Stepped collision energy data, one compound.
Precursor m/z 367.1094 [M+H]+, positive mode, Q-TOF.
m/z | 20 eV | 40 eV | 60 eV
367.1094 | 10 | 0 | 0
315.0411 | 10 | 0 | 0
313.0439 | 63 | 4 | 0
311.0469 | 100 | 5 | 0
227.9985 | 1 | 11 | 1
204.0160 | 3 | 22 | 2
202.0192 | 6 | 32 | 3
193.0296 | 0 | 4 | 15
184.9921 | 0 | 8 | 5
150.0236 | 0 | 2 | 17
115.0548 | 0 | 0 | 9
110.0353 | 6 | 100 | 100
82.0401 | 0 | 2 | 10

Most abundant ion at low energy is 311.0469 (C13H13Cl2N4O+); at high energy it is 110.0353 (C4H4N3O+).
Formula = C17H20Cl2N4O
Smiles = CC(C)(C)n1cc(NC(=O)N2CCc3c(Cl)cc(Cl)cc3C2)cn1
